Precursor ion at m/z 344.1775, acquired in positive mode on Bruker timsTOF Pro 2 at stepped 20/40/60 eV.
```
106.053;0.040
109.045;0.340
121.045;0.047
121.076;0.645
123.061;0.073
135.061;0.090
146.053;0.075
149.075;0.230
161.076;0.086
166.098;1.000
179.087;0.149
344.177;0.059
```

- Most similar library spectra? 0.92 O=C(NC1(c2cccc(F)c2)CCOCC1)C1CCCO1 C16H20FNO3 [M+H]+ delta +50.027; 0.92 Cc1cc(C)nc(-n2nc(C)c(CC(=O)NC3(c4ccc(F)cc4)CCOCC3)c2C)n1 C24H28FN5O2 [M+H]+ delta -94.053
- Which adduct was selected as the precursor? [M+H]+
- Anyone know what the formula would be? C19H22FN3O2
- How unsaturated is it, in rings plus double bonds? 10
- Which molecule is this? 4-(dimethylamino)-N-[4-(3-fluorophenyl)oxan-4-yl]pyridine-2-carboxamide
- Tentative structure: n1ccc(N(C)C)cc1C(=O)NC1(c2cccc(F)c2)CCOCC1
